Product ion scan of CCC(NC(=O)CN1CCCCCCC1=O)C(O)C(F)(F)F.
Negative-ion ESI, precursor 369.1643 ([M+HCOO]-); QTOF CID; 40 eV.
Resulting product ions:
253.156  100 C13H21N2O3-; 235.145  5 C13H19N2O2-; 225.161  4 C12H21N2O2-; 224.116  6 C11H16N2O3-; 140.109  3 C8H14NO-; 126.092  3 C7H12NO-; 112.040  12 C5H6NO2-
Ion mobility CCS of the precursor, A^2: 179.8
